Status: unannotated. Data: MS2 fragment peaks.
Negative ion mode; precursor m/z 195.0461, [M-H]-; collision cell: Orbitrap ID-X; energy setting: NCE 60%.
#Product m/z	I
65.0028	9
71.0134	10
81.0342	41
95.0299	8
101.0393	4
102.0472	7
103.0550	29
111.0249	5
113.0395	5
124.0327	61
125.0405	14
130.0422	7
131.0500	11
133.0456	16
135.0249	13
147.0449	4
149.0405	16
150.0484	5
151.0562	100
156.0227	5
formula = C10H9FO3
smiles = c1(F)ccc2c(c1)OC(C(=O)O)CC2
